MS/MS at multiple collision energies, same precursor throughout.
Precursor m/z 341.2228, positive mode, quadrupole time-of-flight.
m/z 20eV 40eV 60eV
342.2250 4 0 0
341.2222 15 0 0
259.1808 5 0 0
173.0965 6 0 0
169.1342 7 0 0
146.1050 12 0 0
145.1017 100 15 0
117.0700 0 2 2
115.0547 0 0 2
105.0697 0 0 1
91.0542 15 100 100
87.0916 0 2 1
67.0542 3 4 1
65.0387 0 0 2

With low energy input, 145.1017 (C11H13+) is the prominent product ion; with high energy input, 91.0542 (C7H7+) is.
{"adduct": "[M+H]+", "fragments": "145.1017 C11H13+; 91.0542 C7H7+", "formula": "C21H28N2O2", "smiles": "O=C(C1CCC1)N1CCN(C(=O)C2(Cc3ccccc3)CCC2)CC1", "name": "1-(1-benzylcyclobutanecarbonyl)-4-cyclobutanecarbonylpiperazine"}
